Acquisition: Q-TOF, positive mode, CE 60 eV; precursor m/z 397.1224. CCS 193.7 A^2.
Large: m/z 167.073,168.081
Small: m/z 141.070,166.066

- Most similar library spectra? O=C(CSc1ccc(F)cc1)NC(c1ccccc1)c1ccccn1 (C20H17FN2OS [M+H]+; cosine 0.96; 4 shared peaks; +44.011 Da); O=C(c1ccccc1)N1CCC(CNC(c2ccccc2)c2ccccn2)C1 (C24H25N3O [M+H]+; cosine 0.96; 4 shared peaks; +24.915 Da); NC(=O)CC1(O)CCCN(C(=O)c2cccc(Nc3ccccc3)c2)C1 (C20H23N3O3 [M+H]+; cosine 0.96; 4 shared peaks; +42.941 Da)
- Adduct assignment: [M+H]+
- Which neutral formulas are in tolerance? C21H26ClFS2 (+0.7 ppm), C14H17F5N6S (-1.1 ppm), C21H20N2O4S (+1.9 ppm), C16H27Cl2N2O3P (+3.8 ppm); 181 CHNOPSFCl formulas within 10 ppm
- What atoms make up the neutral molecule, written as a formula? C21H20N2O4S
- What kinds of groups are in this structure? sulfonamide; benzene ring; pyridine
- Structure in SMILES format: O=S(=O)(NC(c1ccccc1)c1ccccn1)c1ccc2c(c1)OCCCO2
